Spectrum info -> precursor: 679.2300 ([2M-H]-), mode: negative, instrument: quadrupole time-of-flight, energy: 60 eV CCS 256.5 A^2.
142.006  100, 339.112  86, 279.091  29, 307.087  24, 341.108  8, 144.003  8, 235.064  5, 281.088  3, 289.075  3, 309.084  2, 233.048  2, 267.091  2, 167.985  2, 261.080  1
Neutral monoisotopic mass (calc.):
340.1190
Formula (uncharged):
C16H21ClN2O4
Assign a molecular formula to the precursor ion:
C32H41Cl2N4O8-
Interpreted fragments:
339.112 C16H20ClN2O4-, 279.091 C14H16ClN2O2-, 235.064 C12H12ClN2O-, 142.006 C6H5ClNO-
Compute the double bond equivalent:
7
Compound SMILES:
COC(=O)C(C)N1CCC(C(=O)Nc2cc(Cl)ccc2O)CC1
